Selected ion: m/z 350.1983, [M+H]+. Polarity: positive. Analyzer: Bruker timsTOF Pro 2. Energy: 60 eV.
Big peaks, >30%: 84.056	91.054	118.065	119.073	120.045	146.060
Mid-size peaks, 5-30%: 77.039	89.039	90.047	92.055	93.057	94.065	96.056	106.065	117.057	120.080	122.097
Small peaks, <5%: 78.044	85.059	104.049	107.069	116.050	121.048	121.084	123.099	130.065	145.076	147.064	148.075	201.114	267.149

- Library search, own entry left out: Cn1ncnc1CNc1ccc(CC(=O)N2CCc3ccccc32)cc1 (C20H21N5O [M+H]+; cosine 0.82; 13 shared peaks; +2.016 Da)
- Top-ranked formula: C20H23N5O
- Assign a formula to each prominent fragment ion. 146.060 C9H8NO+, 122.097 C8H12N+, 120.045 C7H6NO+, 119.073 C8H9N+, 118.065 C8H8N+, 106.065 C7H8N+, 91.054 C7H7+, 84.056 C3H6N3+
- Canonical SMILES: CCN(C(=O)Cc1ccc(NCc2ncnn2C)cc1)c1ccccc1
